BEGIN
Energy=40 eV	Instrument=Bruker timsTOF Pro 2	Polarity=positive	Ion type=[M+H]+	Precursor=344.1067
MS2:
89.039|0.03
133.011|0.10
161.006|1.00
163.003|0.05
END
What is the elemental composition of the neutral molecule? C17H17N3O3S. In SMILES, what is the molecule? N1(C(=O)c2cc3ccccc3s2)CC(OC)CC1c1nc(C)no1.
